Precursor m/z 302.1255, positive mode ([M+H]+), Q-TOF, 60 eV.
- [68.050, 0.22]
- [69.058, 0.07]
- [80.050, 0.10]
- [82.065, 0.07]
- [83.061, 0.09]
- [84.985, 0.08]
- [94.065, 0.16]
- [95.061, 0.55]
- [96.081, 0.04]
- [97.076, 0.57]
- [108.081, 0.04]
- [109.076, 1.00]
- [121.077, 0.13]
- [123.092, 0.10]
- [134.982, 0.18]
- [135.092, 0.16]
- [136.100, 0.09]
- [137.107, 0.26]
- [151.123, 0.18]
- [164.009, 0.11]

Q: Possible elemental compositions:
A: C12H17F2N5S (+3.2 ppm), C8H17F2N5O5 (-5.2 ppm), C9H13F2N9O (-9.6 ppm); 34 CHNOPSFCl formulas within 10 ppm
Q: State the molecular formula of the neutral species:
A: C12H17F2N5S
Q: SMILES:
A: C(Nc1nnc(C(F)F)s1)c1cn(C)nc1C(C)(C)C
Q: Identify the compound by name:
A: N-[(3-tert-butyl-1-methyl-1H-pyrazol-4-yl)methyl]-5-(difluoromethyl)-1,3,4-thiadiazol-2-amine
